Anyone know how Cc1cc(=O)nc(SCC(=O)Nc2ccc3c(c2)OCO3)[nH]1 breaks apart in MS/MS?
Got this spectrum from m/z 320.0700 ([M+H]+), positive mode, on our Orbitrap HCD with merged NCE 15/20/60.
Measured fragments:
+++, >30%:
96.0442 [C5H6NO+], 183.0220 [C7H7N2O2S+]
++, 5-30%:
55.0177, 138.0547 [C7H8NO2+], 155.0271 [C6H7N2OS+], 320.0697 [C14H14N3O4S+]
+, <5%:
92.0493 [C6H6N+]
